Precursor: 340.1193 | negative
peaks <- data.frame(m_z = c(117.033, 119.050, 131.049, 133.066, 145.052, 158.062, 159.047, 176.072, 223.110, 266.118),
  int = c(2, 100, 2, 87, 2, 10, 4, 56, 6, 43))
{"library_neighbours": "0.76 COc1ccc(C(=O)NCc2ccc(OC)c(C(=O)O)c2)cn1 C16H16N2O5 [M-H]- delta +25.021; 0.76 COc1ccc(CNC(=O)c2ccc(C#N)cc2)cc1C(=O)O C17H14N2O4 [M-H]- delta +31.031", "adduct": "[M-H]-", "neutral_mass": "341.1263", "candidate_formulas": "C19H19NO5 (+0.7 ppm), C11H20F5NO5 (+1.2 ppm), C17H24FNOS2 (-5.2 ppm), C13H21F2NO7 (-6.0 ppm); 62 CHNOPSFCl formulas within 10 ppm", "formula": "C19H19NO5", "fragments": "266.118 C17H16NO2-; 176.072 C10H10NO2-; 159.047 C10H7O2-; 158.062 C10H8NO-; 133.066 C9H9O-; 119.050 C8H7O-", "groups": "carboxylic acid, amide, methoxy, benzene ring", "smiles": "COc1ccc(CNC(=O)C2CCOc3ccccc32)cc1C(=O)O", "instrument": "Bruker timsTOF Pro 2", "collision_energy": "40 eV", "ccs": "184.3"}
